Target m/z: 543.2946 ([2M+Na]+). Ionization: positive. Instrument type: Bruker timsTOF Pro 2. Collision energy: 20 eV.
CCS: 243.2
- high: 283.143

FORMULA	C15H20N2O2
PRECURSOR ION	C30H40N4NaO4+
